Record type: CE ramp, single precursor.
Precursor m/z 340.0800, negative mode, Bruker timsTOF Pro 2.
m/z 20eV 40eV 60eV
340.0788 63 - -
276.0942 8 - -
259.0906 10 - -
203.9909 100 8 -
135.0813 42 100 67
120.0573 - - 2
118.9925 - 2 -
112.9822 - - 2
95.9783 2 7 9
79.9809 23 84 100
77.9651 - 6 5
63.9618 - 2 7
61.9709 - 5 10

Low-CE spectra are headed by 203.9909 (C5H6N3O2S2-); high-CE spectra are headed by 79.9809 (H2NO2S-).
ADDUCT	[M-H]-
FORMULA	C14H19N3O3S2
SMILES	CC(C)c1ccccc1OCCNc1ncc(S(N)(=O)=O)s1
